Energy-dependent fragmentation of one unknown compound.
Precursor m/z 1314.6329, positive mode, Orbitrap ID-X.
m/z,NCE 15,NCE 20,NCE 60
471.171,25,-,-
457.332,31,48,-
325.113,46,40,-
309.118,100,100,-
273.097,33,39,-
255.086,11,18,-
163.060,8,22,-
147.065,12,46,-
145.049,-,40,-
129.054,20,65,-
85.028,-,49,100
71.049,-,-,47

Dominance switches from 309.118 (C12H21O9+) to 85.028 (C4H5O2+) across the collision energy range.
- What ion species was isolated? [M+NH4]+
- Can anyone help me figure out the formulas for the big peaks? 325.113 C12H21O10+, 309.118 C12H21O9+, 273.097 C12H17O7+, 163.060 C6H11O5+, 147.065 C6H11O4+, 145.049 C6H9O4+, 129.054 C6H9O3+, 85.028 C4H5O2+
- Candidate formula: C60H96O30
- What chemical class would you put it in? Prenol lipids / Terpene glycosides
- Report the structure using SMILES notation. CC1OC(OC2C(CO)OC(OCC3OC(OC(=O)C45CCC(C)(C)CC4C4=CCC6C7(C)CC(O)C(OC8OC(CO)C(O)C(O)C8O)C(C)(C(=O)O)C7CCC6(C)C4(C)CC5)C(OC4OC(CO)C(O)C(O)C4O)C(O)C3O)C(O)C2O)C(O)C(O)C1O
